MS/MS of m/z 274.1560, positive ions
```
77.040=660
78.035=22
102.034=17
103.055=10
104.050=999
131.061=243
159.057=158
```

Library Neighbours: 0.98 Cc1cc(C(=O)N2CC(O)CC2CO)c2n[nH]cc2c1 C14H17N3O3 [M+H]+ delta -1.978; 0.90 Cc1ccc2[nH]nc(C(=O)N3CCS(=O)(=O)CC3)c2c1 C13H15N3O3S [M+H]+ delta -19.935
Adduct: [M+H]+
Candidate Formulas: C13H24NO3P (-2.4 ppm), C15H19N3O2 (+3.6 ppm), C10H19F4N3O (+8.4 ppm); 14 CHNOPSFCl formulas within 10 ppm
Formula: C15H19N3O2
Precursor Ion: C15H20N3O2+
Fragments: 159.057 C9H7N2O+, 131.061 C8H7N2+, 104.050 C7H6N+, 77.040 C6H5+
Rdbe: 8
Groups: amide; alcohol; benzene ring; piperidine; pyrazole
Smiles: Cc1cc(C(=O)N2CCC(CO)CC2)c2n[nH]cc2c1
Name: [1-(5-methyl-2H-indazole-7-carbonyl)piperidin-4-yl]methanol
Instrument: Bruker timsTOF Pro 2
Collision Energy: 60 eV
Ccs: 164.3
